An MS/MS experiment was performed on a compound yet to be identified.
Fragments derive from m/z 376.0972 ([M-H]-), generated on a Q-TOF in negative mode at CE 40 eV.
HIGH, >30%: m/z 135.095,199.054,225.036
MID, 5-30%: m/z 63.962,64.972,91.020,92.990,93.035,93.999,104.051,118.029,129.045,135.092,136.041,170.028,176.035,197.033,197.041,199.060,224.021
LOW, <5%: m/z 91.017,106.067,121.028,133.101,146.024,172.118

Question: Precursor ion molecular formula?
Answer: C17H18N3O5S-
Question: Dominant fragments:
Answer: 199.054 C8H11N2O2S-, 170.028 C7H8NO2S-, 136.041 C7H6NO2-, 135.092 C8H11N2-, 118.029 C7H4NO-, 104.051 C7H6N-, 92.990 CH3NO2S-, 63.962 O2S-
Question: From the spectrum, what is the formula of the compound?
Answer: C17H19N3O5S
Question: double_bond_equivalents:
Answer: 10
Question: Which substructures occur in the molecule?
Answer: sulfonamide, urea, benzene ring
Question: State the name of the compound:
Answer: 3-[(1,3-dioxaindan-5-yl)methyl]-1-{[3-(methylsulfamoyl)phenyl]methyl}urea
Question: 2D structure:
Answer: CNS(=O)(=O)c1cccc(CNC(=O)NCc2ccc3c(c2)OCO3)c1
